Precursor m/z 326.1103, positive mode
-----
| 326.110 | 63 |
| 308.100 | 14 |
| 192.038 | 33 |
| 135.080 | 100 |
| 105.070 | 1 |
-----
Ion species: [M+H]+. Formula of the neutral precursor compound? C15H14F3N3O2. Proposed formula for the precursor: C15H15F3N3O2+. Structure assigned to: N-[2-(3-methoxyphenyl)ethyl]-4-(trifluoromethyl)pyrimidine-2-carboxamide. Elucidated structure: c1c(CCNC(=O)c2nccc(C(F)(F)F)n2)cccc1OC. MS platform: Orbitrap ID-X. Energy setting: NCE 20%.
